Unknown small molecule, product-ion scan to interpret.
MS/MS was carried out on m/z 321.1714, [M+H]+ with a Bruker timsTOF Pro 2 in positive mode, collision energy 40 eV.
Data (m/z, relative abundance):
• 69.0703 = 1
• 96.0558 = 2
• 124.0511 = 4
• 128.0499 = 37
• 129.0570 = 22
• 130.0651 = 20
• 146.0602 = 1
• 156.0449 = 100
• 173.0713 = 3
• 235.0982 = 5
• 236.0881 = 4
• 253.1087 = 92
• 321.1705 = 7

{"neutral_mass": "320.1637", "fragments": "253.1087 C14H13N4O+; 235.0982 C14H11N4+; 156.0449 C10H6NO+; 130.0651 C9H8N+; 129.0570 C9H7N+; 128.0499 C9H6N+; 124.0511 C5H6N3O+", "formula": "C19H20N4O", "rdbe": "12", "name": "N-(1-cyclopentyl-5-methyl-1H-pyrazol-4-yl)isoquinoline-4-carboxamide", "smiles": "Cc1c(NC(=O)c2cncc3ccccc23)cnn1C1CCCC1"}
